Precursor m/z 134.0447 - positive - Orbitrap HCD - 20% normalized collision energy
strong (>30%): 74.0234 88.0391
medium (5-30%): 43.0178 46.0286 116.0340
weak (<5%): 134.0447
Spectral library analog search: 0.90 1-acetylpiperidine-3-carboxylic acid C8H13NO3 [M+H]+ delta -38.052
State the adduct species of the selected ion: [M+H]+
Formula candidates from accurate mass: C4H7NO4 (-0.6 ppm)
What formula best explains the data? C4H7NO4
Assigned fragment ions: 116.0340 C4H6NO3+, 88.0391 C3H6NO2+, 74.0234 C2H4NO2+, 46.0286 CH4NO+, 43.0178 C2H3O+
What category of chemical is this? Amino acids, peptides, and analogues
To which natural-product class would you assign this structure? Amino acids and Peptides; Small peptides
Predicted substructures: carboxylic acid; primary amine
Give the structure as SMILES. NC(CC(=O)O)C(=O)O
